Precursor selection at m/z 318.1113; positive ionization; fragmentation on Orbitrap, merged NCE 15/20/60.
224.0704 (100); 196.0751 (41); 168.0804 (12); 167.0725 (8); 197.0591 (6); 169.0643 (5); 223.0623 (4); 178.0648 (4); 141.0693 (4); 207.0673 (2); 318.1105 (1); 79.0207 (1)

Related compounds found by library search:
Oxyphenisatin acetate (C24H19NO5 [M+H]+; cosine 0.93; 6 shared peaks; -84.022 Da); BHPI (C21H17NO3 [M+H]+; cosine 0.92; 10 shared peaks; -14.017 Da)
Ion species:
[M+H]+
Molecular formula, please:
C20H15NO3
Annotated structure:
O=C1Nc2ccccc2C1(c1ccc(O)cc1)c1ccc(O)cc1
What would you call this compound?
Oxyphenisatin
